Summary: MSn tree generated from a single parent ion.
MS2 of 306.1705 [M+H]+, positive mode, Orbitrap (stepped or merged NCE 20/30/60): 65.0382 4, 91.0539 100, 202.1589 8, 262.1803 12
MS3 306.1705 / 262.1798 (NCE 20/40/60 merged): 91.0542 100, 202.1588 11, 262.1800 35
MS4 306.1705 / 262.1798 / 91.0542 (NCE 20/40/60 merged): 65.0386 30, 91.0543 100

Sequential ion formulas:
C17H24NO4+, minus CO2 gives C16H24NO2+, minus C9H17NO2 gives C7H7+
1. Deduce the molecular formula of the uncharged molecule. C17H23NO4
2. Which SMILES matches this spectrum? COC(=O)C(NC(=O)OCc1ccccc1)C1CCCCC1
